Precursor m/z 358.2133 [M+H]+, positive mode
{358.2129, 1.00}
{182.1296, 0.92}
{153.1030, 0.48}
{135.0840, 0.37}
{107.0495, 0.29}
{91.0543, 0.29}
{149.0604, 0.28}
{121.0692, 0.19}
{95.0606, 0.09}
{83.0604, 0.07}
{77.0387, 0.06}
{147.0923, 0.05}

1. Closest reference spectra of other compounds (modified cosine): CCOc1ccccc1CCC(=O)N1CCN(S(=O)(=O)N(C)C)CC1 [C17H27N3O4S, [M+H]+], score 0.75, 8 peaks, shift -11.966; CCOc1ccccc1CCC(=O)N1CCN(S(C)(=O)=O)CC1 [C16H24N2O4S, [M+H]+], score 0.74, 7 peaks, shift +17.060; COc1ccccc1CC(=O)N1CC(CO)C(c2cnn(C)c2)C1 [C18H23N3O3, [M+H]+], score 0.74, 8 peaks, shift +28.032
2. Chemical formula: C20H27N3O3
3. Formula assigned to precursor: C20H28N3O3+
4. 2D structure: CCOc1ccccc1CCC(=O)N1CC(CO)C(c2cnn(C)c2)C1
5. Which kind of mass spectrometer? Bruker timsTOF Pro 2
6. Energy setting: stepped 20/40/60 eV
7. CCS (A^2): 191.9
